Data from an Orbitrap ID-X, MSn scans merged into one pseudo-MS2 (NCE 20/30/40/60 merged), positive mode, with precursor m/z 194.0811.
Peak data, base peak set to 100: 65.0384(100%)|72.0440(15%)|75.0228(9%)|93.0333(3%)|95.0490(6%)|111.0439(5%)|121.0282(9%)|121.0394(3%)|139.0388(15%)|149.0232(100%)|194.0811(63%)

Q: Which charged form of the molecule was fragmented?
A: [M+H]+
Q: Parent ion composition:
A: C10H12NO3+
Q: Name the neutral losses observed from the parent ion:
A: C2H7N (dimethylamine or ethylamine) to 149.0232
Q: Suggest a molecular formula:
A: C10H11NO3
Q: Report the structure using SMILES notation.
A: c1(C(=O)N(C)C)ccc(C(=O)O)cc1
